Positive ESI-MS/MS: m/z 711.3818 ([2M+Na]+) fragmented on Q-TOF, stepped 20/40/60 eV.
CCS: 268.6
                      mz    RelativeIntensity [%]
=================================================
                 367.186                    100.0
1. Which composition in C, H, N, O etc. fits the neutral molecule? C17H24N6O2
2. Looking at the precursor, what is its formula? C34H48N12NaO4+
3. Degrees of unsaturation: 9
